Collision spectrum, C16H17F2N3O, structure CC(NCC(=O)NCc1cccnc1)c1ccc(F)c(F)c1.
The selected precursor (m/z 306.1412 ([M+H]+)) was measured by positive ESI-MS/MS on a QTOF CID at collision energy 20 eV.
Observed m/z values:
166.0984 100
141.0506 31
92.0498 8
